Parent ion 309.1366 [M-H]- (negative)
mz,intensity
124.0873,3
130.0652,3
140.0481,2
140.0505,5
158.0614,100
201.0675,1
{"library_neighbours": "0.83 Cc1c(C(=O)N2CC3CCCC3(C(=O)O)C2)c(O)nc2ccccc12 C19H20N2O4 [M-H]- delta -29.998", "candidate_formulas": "C17H18N4O2 (+2.9 ppm), C12H19ClN8 (+5.7 ppm), C16H22O6 (+7.2 ppm), C14H24F2O3S (+7.9 ppm); 32 CHNOPSFCl formulas within 10 ppm", "formula": "C17H18N4O2", "rdbe": "11", "groups": "amide, benzene ring, pyridine, imidazole", "smiles": "Cc1c(C(=O)NCC(C)c2ncc[nH]2)c(O)nc2ccccc12", "name": "2-hydroxy-N-[2-(1H-imidazol-2-yl)propyl]-4-methylquinoline-3-carboxamide", "instrument": "Bruker timsTOF Pro 2", "collision_energy": "40 eV", "ccs": "173.2"}
